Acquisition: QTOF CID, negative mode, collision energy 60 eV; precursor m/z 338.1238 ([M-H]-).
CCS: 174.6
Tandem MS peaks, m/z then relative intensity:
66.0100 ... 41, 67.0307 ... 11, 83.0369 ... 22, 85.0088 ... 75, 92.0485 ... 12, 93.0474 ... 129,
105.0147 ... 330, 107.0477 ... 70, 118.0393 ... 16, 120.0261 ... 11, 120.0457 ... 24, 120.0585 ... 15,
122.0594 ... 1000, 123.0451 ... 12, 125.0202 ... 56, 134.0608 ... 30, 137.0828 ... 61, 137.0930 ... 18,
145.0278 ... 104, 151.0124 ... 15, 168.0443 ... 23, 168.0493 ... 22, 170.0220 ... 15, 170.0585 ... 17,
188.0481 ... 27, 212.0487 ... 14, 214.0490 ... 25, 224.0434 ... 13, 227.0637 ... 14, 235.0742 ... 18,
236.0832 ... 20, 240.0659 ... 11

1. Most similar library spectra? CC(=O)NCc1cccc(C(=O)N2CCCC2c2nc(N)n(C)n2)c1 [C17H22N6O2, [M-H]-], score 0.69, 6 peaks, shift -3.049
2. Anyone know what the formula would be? C15H16F3N5O
3. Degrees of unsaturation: 9
4. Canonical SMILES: Cn1nc(C2CCCN2C(=O)c2ccc(F)c(C(F)F)c2)nc1N
